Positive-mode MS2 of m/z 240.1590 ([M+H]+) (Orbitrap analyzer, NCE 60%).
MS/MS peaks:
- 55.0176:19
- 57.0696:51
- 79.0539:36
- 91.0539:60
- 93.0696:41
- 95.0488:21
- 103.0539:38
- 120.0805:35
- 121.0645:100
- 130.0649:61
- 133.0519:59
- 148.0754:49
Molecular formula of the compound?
C13H21NO3
Substructures:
phenol; alcohol; secondary amine; benzene ring
Canonical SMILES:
CC(C)(C)NCC(O)c1ccc(O)c(CO)c1
Compound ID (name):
Salbutamol
